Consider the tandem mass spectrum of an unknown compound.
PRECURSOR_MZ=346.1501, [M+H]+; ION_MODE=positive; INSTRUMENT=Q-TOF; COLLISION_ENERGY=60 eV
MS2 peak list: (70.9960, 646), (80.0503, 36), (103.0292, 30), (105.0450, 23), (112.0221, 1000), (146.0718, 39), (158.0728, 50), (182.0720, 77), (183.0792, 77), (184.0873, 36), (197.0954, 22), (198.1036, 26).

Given [M+H]+, one obtains M = 346.1501 - 1.0073 = 345.1428 Da.
Got 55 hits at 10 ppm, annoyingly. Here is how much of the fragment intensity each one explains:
C17H20FN5S +1.4 ppm, 100%
C14H18F3N5O2 +4.5 ppm, 93%
C9H16F5N9 -6.0 ppm, 93%
Most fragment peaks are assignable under C17H20FN5S, so it is kept (+1.4 ppm, RDBE 10).
Formulas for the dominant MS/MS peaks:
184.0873 C11H10N3+, loss of C6H11FN2S
183.0792 C11H9N3+, loss of C6H12FN2S
182.0720 C11H8N3+, loss of C6H13FN2S
158.0728 C9H8N3+, loss of C8H13FN2S
146.0718 C8H8N3+, loss of C9H13FN2S
112.0221 C5H6NS+, loss of C12H15FN4
80.0503 C5H6N+, loss of C12H15FN4S
Matched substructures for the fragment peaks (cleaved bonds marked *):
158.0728 *C(*)CN(C)c1ncccc1C#N
146.0718 *CN(C)c1ncccc1C#N
112.0221 *Cc1csc(C)n1
80.0503 *c1cccnc1*
Everything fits Cc1nc(CN2CC(F)CC2CN(C)c2ncccc2C#N)cs1, a C17H20FN5S molecule.
